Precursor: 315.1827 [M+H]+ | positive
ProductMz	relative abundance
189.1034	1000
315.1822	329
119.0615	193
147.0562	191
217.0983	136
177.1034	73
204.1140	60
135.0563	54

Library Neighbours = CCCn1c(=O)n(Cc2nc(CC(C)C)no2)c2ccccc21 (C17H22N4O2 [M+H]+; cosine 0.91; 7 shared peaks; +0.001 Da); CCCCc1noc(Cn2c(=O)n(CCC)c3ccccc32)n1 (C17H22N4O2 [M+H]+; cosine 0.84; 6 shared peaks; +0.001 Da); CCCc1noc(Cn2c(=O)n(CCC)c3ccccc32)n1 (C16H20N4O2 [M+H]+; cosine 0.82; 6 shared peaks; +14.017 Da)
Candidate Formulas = C16H27ClN2O2 (-2.2 ppm), C17H22N4O2 (+3.7 ppm), C22H22N2 (-9.2 ppm); 26 CHNOPSFCl formulas within 10 ppm
Formula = C17H22N4O2
Smiles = c1cccc2c1n(Cc1nc(C(C)(C)C)no1)c(=O)n2CCC
Instrument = Bruker timsTOF Pro 2
Collision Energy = stepped 20/40/60 eV
Ccs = 177.0
